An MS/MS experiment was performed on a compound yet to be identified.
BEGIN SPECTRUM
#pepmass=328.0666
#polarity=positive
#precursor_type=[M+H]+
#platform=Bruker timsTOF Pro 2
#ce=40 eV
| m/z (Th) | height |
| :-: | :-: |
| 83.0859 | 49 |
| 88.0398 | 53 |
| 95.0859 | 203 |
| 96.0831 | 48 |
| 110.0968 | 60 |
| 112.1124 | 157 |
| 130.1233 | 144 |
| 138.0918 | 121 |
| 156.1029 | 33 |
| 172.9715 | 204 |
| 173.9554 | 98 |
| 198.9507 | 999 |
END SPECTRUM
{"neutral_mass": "327.0582", "precursor_ion": "C13H19BrN3O2+", "fragments": "198.9507 C6H4BrN2O+, 172.9715 C5H6BrN2+, 95.0859 C7H11+", "formula": "C13H18BrN3O2", "rdbe": "6", "groups": "alcohol, urea, pyridine, aryl bromide", "smiles": "O=C(Nc1ccncc1Br)N1CCCC(CO)CC1"}
